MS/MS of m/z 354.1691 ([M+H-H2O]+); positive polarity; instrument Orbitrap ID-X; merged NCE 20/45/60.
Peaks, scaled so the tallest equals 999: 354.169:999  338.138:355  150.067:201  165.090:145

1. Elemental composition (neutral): C21H25NO5
2. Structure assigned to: Corynoxidine
3. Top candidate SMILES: COc1cc2c(cc1OC)C1Cc3ccc(OC)c(OC)c3C[N+]1([O-])CC2
